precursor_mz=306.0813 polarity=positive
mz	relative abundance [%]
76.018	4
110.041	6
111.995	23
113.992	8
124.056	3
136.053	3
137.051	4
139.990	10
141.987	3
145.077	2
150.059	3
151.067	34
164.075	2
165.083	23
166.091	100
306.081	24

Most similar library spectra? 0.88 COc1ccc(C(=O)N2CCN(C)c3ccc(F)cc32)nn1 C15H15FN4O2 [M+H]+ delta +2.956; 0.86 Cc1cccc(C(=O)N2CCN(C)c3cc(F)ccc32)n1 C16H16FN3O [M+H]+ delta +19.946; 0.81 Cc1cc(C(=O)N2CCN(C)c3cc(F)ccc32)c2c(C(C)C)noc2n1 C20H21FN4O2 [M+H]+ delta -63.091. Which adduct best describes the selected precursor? [M+H]+. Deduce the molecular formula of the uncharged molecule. C15H13ClFN3O. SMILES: CN1CCN(C(=O)c2ccc(Cl)cn2)c2ccc(F)cc21. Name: 1-(5-chloropyridine-2-carbonyl)-6-fluoro-4-methyl-1,2,3,4-tetrahydroquinoxaline. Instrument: Bruker timsTOF Pro 2. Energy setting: stepped 20/40/60 eV. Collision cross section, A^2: 166.8.
